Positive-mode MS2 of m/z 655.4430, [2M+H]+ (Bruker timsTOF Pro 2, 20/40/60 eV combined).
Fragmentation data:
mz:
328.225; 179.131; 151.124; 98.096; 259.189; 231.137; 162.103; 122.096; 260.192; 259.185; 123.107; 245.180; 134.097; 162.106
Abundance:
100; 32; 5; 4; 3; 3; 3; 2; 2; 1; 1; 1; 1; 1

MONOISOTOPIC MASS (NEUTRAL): 327.2171
Formula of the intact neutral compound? C17H25N7
Annotated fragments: 328.225 C17H26N7+; 179.131 C9H15N4+; 98.096 C6H12N+
Ring/double-bond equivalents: 9
Best-matching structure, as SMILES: c1cn(CC2CCCCN2Cc2nnc(C3CC3)n2C2CC2)nn1
Library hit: 1-[(4,5-dicyclopropyl-4H-1,2,4-triazol-3-yl)methyl]-2-[(1H-1,2,3-triazol-1-yl)methyl]piperidine
